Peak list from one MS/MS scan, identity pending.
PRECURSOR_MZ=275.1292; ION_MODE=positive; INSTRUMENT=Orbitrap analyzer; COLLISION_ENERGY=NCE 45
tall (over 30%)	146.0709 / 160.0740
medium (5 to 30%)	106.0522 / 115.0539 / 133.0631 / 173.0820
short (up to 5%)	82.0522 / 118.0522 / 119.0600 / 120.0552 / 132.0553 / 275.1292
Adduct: [M+H]+
Fragments: 160.0740 C8H8N4+, 146.0709 C8H8N3+, 115.0539 C9H7+
Formula: C17H14N4
Groups: aniline nitrogen; benzene ring; alkyne
Smiles: c1ncn(-c2ccc(NCC#Cc3ccccc3)cc2)n1
